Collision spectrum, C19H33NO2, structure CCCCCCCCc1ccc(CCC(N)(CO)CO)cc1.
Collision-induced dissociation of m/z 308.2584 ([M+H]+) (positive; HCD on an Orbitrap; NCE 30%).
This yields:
43.0544:13[C3H7+] 57.0700:73[C4H9+] 71.0856:63[C5H11+] 105.0701:100[C8H9+] 117.0701:18[C9H9+] 129.0702:11[C10H9+] 131.0858:24[C10H11+] 143.0859:63[C11H11+] 157.1015:35[C12H13+] 203.1800:14[C15H23+] 243.2115:17[C18H27+] 255.2114:91[C19H27+]
